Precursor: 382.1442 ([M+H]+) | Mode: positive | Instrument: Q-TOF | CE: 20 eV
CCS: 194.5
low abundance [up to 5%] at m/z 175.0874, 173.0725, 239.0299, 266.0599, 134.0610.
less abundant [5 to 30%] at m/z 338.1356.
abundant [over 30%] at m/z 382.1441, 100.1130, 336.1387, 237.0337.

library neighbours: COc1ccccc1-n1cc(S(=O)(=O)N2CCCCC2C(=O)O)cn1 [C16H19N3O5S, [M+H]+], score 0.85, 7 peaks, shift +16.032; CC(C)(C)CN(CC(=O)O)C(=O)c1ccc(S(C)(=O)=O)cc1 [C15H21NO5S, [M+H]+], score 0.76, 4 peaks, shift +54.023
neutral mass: 381.1358
candidate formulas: C14H21F6NO4 (-1.5 ppm), C17H20F5NO3 (+1.5 ppm), C14H22ClF2N5O3 (-2.6 ppm), C17H23N3O5S (+2.8 ppm), C15H29ClN3O2PS (-9.8 ppm); 107 CHNOPSFCl formulas within 10 ppm
formula: C17H23N3O5S
fragments: 336.1387 C16H22N3O3S+; 237.0337 C10H9N2O3S+; 100.1130 C6H14N+
smiles: O(C)c1ccccc1-n1cc(S(=O)(=O)NC(CC(C)CC)C(=O)O)cn1
